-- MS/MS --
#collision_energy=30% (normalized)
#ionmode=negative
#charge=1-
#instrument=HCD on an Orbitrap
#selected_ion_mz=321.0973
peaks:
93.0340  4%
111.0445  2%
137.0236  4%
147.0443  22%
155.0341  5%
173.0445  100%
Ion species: [M-H]-
Main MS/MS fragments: 173.0445 C7H9O5-, 155.0341 C7H7O4-, 147.0443 C9H7O2-, 137.0236 C7H5O3-, 93.0340 C6H5O-
The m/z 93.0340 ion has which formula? C6H5O-
Seeing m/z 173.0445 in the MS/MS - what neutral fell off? C9H8O2
From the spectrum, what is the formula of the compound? C16H18O7
What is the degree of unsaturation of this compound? 8
Chemical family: Organooxygen compounds
List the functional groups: carboxylic acid, ester, alcohol, benzene ring
Can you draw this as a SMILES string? O=C(C=Cc1ccccc1)OC1C(O)CC(O)(C(=O)O)CC1O
Chemical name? 4-O-Cinnamoylquinic acid
Which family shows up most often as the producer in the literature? Santalaceae
